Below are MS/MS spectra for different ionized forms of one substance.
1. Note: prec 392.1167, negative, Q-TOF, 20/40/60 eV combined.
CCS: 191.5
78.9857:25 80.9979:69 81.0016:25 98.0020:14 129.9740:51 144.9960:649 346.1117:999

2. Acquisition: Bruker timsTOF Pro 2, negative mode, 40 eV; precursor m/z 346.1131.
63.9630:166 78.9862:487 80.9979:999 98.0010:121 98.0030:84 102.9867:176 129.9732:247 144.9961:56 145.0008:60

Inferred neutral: 347.1185 from 392.1167 as [M+HCOO]-; 347.1204 from 346.1131 as [M-H]-
1. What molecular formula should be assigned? C18H21NO4S
2. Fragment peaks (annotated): from the [M+HCOO]- precursor, 346.1117 C18H20NO4S-; 144.9960 C5H5O3S-; 129.9740 C4H2O3S-
3. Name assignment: N-[(2,2-dimethyl-1-phenylcyclopropyl)methyl]-5-methanesulfonylfuran-2-carboxamide
4. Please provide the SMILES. c1(C2(CNC(=O)c3ccc(S(C)(=O)=O)o3)CC2(C)C)ccccc1
